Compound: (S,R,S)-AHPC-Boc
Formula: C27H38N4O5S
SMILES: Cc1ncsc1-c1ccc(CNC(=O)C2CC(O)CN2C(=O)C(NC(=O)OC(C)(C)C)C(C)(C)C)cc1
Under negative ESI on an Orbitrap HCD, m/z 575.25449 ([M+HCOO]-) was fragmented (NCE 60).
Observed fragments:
44.99777 2.8 CHO2-, 84.00863 4.6 C3H2NO2-, 98.02430 13.3 C4H4NO2-, 139.05083 13.7 C6H7N2O2-, 141.03006 7.4, 156.06612 2.1 C7H10NO3-, 166.03786 2.9, 168.05356 36.5 C7H8N2O3-, 169.06139 3.6 C7H9N2O3-, 183.04044 11.0, 225.12361 100.0 C11H17N2O3-
